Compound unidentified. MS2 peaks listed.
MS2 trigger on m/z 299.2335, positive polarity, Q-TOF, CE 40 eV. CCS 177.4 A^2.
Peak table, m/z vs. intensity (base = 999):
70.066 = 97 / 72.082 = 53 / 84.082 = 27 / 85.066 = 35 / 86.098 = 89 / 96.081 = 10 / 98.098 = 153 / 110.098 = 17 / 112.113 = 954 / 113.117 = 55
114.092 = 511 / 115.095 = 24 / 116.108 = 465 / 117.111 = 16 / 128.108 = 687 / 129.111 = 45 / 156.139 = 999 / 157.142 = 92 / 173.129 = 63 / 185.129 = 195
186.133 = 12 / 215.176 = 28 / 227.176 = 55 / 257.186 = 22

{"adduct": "[M+H]+", "neutral_mass": "298.2256", "precursor_ion": "C16H31N2O3+", "fragments": "156.139 C9H18NO+; 128.108 C7H14NO+; 116.108 C6H14NO+; 114.092 C6H12NO+; 112.113 C7H14N+", "formula": "C16H30N2O3", "rdbe": "3", "groups": "amide; tertiary amine; morpholine", "smiles": "CC1CN(C(=O)CN(C(C)C)C2CCOCC2)CC(C)O1", "name": "1-(2,6-dimethylmorpholin-4-yl)-2-[(oxan-4-yl)(propan-2-yl)amino]ethan-1-one"}
